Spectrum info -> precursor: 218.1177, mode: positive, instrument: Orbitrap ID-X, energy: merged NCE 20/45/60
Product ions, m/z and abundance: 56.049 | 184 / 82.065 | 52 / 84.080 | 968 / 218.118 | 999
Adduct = [M+H]+
Formula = C13H15NO2
Class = Indolizidines
Smiles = O=C1C=C2C=CC3CC2(O1)C1CCCCN31
Main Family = Phyllanthaceae
